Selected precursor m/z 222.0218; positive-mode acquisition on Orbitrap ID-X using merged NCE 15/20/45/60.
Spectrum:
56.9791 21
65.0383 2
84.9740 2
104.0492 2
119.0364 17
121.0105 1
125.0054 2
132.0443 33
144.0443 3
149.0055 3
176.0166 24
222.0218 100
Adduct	[M+H]+
Neutral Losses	CH2O2 (formic acid (or H2O + CO)) to 176.0166
Formula	C10H7NO3S
Smiles	c1cc(-c2nc(C(=O)O)cs2)ccc1O
